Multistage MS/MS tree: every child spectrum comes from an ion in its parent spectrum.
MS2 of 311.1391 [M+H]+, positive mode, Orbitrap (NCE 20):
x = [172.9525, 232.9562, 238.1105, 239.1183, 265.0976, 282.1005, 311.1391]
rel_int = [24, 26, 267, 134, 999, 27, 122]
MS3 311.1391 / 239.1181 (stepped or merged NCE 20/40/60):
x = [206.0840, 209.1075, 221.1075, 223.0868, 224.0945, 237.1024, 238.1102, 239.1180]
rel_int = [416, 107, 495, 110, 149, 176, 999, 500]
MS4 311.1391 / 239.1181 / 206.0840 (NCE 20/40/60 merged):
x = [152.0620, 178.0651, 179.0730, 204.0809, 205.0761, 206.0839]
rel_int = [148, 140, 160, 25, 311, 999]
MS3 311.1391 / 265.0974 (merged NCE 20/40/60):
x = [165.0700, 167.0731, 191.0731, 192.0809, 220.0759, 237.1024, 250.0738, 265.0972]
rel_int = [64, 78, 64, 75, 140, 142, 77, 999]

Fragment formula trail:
C18H19N2O3+, minus C3H4O2 gives C15H15N2O+, minus CH5O gives C14H10N2+
C18H19N2O3+, minus C2H6O gives C16H13N2O2+
Question: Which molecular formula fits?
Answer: C18H18N2O3
Question: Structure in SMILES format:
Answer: CCOC(=O)c1c(C)[nH]c(C=C2C(=O)Nc3ccccc32)c1C
Question: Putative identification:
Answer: VEGF Receptor 2 Kinase Inhibitor I
